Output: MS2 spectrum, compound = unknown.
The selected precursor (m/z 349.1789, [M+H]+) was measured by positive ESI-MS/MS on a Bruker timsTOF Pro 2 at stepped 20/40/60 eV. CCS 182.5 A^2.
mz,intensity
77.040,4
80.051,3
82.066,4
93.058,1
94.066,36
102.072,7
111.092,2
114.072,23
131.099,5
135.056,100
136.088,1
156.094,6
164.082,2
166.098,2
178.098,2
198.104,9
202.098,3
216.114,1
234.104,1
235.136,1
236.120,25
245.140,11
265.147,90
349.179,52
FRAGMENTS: 265.147 C13H18FN4O+; 236.120 C12H15FN3O+; 114.072 C6H9FN+
FORMULA: C16H21FN6O2
RDBE: 9
GROUPS: amide; tertiary amine; pyrrolidine; pyrazole
SMILES: Cc1nc(CN2CC(F)CC2CNC(=O)c2n[nH]c3c2CCC3)no1
